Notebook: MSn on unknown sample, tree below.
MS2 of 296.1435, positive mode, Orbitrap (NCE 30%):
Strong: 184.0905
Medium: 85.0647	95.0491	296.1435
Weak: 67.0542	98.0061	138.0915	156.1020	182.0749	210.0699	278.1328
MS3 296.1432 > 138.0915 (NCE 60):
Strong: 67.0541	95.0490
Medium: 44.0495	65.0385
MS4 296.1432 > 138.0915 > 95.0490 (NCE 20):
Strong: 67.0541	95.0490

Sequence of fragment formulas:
C14H22N3O2S+ -(C6H10N2OS)-> C8H12NO+ -(C2H5N)-> C6H7O+
Q: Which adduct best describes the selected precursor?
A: [M+H]+
Q: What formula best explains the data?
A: C14H21N3O2S
Q: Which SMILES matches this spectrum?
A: O=C(N1CCN(Cc2cscn2)CC1)C1(O)CCCC1
